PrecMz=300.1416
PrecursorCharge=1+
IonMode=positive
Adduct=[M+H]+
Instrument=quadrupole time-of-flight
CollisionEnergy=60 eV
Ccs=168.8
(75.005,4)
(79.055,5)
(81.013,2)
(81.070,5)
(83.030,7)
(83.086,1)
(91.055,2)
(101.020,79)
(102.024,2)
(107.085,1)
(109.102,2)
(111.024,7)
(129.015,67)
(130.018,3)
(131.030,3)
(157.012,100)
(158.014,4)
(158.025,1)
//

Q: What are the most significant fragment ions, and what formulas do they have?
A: 129.015 C6H3F2O+; 111.024 C6H4FO+; 101.020 C5H3F2+
Q: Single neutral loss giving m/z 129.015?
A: C9H17NO2
Q: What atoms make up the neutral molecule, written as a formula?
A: C15H19F2NO3
Q: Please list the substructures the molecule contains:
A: amide; phenol; alcohol; benzene ring; aryl fluoride
Q: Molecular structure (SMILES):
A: O=C(NC1CCCCCC1CO)c1cc(F)c(O)c(F)c1
Q: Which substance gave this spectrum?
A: 3,5-difluoro-4-hydroxy-N-[2-(hydroxymethyl)cycloheptyl]benzamide
